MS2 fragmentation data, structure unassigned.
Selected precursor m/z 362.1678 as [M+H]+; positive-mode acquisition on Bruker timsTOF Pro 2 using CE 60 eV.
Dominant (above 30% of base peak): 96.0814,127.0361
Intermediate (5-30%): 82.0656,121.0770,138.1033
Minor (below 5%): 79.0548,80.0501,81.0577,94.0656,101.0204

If [M+H]+ is correct, the neutral compound is 362.1678 - 1.0073 = 361.1605 Da.
Taking C19H21F2N3O2 from the 65 candidates at 10 ppm (+0.9 ppm error, RDBE 10).
Breaking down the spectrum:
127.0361 C7H5F2+, loss of C12H17N3O2
96.0814 C6H10N+, loss of C13H12F2N2O2
94.0656 C6H8N+, loss of C13H14F2N2O2
82.0656 C5H8N+, loss of C14H14F2N2O2
Possible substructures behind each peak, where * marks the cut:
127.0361 *Cc1c(F)cccc1F
96.0814 *N1CCC2CCC21*
94.0656 *N1CCC2CCC21*
Our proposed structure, Cc1nnc(C23CCC2CCN3C(=O)CCCc2c(F)cccc2F)o1, matches the formula C19H21F2N3O2.
